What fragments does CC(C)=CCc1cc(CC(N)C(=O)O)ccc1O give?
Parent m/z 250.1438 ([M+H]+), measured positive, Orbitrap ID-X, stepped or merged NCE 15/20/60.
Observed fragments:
30-100%: [233.1175 [C14H17O3+]; 191.1069 [C12H15O2+]; 204.1385 [C13H18NO+]; 194.0813 [C10H12NO3+]]
5-30%: [135.0439 [C8H7O2+]; 69.0697 [C5H9+]; 250.1439 [C14H20NO3+]; 79.0539 [C6H7+]]
